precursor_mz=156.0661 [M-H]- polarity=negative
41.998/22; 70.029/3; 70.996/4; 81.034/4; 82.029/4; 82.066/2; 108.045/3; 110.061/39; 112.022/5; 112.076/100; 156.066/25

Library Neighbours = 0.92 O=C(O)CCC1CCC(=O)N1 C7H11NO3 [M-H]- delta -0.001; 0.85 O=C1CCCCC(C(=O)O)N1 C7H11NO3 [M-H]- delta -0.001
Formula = C7H11NO3
Diagnostic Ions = 41.998 = cyanate
Smiles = O=C(O)CC1CCC(=O)NC1
Instrument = Orbitrap ID-X
Collision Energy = NCE 30
